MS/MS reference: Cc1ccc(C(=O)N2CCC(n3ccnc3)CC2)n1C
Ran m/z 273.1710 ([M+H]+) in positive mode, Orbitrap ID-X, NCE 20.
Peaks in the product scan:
strong (>30%): 108.0807 [C7H10N+] 122.0599 [C7H8NO+] 273.1709 [C15H21N4O+]
medium (5-30%): 205.1335 [C12H17N2O+]
